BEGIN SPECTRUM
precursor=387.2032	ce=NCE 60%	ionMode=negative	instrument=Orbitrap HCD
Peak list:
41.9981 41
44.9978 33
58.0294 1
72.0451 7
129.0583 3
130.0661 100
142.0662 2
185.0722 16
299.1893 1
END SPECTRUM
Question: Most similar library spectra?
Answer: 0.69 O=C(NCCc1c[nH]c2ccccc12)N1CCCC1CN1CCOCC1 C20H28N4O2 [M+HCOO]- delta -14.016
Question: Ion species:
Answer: [M+HCOO]-
Question: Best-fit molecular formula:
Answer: C19H26N4O2
Question: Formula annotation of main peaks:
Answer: 185.0722 C11H9N2O-, 130.0661 C9H8N-, 129.0583 C9H7N-, 72.0451 C3H6NO-, 41.9981 CNO-
Question: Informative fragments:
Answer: 41.9981 = cyanate
Question: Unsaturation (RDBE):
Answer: 9
Question: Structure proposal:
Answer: CC(=O)N(C)C1CCN(C(=O)NCCc2cccc3[nH]ccc23)CC1
